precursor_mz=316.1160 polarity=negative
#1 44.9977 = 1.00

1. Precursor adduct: [M+HCOO]-
2. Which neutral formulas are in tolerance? C12H21N3S2 (+0.4 ppm), C12H13N7O (-1.3 ppm), C11H23ClFNOS (+1.9 ppm), C10H23FNO2PS (+2.5 ppm), C9H19F2N3O2S (+4.4 ppm); 13 CHNOPSFCl formulas within 5 ppm
3. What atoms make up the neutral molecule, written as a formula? C12H13N7O
4. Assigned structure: c1c(-c2ccccc2OC)nnn1Cc1nnnn1C
5. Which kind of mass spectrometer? Orbitrap ID-X
6. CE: NCE 60%
